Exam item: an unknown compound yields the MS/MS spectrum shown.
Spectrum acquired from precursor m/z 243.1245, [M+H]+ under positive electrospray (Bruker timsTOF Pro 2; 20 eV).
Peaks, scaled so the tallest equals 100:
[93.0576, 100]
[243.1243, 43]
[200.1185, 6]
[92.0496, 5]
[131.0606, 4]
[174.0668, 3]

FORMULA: C13H14N4O
SMILES: CCCc1nc(C#N)c(NCc2cccnc2)o1
